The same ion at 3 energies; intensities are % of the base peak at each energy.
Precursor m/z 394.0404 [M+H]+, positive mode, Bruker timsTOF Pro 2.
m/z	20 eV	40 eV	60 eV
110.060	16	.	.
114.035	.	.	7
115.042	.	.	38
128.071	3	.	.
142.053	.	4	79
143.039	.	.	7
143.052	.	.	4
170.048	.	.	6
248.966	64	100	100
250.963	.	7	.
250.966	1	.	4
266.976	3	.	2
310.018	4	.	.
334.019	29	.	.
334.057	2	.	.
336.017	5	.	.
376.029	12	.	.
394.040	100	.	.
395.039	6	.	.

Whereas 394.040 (C16H17BrN3O4+) is the most intense fragment under gentle conditions, 248.966 (C10H6BrN2O+) prevails under harsh ones.
FRAGMENTS	376.029 C16H15BrN3O3+, 334.019 C14H13BrN3O2+, 248.966 C10H6BrN2O+, 142.053 C9H6N2+, 110.060 C6H8NO+
FORMULA	C16H16BrN3O4
SMILES	O=C(O)CC1CN(C(=O)c2ccn(-c3cccc(Br)c3)n2)CCO1
